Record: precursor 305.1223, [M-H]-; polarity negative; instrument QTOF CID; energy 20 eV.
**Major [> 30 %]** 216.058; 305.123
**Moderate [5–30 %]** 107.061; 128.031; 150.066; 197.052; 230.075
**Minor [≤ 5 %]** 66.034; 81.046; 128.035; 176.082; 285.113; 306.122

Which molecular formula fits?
C15H16F2N4O
Canonical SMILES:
Cc1cc(C(=O)N2CCN(c3cc(F)ccc3F)CC2)[nH]n1
Name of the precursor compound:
1-(2,5-difluorophenyl)-4-(3-methyl-1H-pyrazole-5-carbonyl)piperazine
